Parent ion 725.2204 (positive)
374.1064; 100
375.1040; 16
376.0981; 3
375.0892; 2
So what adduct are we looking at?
[2M+Na]+
What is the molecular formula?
C18H17N5OS
Unsaturation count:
13
Instrument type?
Bruker timsTOF Pro 2
Collision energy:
40 eV
CCS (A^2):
268.6
